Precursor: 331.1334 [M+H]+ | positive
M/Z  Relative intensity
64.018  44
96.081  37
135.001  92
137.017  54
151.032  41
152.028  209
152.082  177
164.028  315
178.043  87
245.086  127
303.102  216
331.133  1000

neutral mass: 330.1263
candidate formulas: C11H23FN2O6S (+0.1 ppm), C15H18N6OS (-0.5 ppm), C9H17F3N6O4 (-0.6 ppm), C13H28FO2PS2 (+2.7 ppm); 32 CHNOPSFCl formulas within 5 ppm
formula: C15H18N6OS
fragments: 303.102 C13H15N6OS+; 178.043 C8H8N3S+; 164.028 C7H6N3S+; 152.082 C7H10N3O+; 152.028 C6H6N3S+; 137.017 C6H5N2S+; 135.001 C6H3N2S+
groups: piperidine, thiophene, pyrimidine
smiles: n1(CC)c(C2CCN(c3ncnc4ccsc34)CC2)n[nH]c1=O
instrument: Orbitrap ID-X, MSn scans merged into one pseudo-MS2
collision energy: stepped or merged NCE 20/40/60
